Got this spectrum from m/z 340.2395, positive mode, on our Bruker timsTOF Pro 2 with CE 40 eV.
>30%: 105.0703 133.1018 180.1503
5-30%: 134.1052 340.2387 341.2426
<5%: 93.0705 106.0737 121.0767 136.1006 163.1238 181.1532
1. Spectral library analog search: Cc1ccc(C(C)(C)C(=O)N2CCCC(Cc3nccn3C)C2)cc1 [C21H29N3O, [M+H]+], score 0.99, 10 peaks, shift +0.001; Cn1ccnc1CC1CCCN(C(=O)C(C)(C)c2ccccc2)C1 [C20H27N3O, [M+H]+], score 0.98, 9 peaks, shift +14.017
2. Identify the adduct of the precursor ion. [M+H]+
3. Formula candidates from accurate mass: C11H30FN9S (-2.0 ppm), C21H29N3O (+3.4 ppm), C18H33N3OS (-6.5 ppm); 17 CHNOPSFCl formulas within 10 ppm
4. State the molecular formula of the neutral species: C21H29N3O
5. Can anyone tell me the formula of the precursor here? C21H30N3O+
6. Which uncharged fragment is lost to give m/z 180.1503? C11H12O
7. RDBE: 9
8. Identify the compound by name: 2-methyl-1-{3-[(1-methyl-1H-imidazol-2-yl)methyl]piperidin-1-yl}-2-(2-methylphenyl)propan-1-one
9. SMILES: Cc1ccccc1C(C)(C)C(=O)N1CCCC(Cc2nccn2C)C1
